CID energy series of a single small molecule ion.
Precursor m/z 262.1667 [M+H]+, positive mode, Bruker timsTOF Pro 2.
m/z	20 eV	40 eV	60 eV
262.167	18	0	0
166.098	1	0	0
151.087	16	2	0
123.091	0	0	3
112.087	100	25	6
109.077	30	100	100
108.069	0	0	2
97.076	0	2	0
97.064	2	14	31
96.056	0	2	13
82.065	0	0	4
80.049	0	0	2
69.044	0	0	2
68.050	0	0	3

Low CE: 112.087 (C5H10N3+) most intense. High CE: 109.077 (C6H9N2+) most intense.
FRAGMENTS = 151.087 C8H11N2O+, 112.087 C5H10N3+, 109.077 C6H9N2+, 96.056 C4H6N3+
FORMULA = C13H19N5O
SMILES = Cc1c(CCC(=O)N(C)c2ccn(C)n2)cnn1C
